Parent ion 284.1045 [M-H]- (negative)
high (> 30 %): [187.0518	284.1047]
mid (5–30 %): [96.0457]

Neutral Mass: 285.1113
Formula: C15H15N3O3
Smiles: Cc1nc(C)c(C(=O)Nc2ccc3c(c2)CCC(=O)N3)o1
Instrument: Bruker timsTOF Pro 2
Collision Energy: 20 eV
Ccs: 174.2
